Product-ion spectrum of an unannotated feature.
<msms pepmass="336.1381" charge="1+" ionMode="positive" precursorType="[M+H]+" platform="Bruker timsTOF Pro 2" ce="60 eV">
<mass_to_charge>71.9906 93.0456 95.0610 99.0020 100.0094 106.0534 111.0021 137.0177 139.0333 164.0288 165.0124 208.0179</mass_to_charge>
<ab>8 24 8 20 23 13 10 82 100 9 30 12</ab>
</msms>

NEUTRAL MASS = 335.1304
FORMULA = C16H21N3O3S
SMILES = Cc1c(C(=O)NC2CCCCCC2C(=O)OC)sc2nccn12
NAME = methyl 2-{3-methylimidazo[2,1-b][1,3]thiazole-2-amido}cycloheptane-1-carboxylate
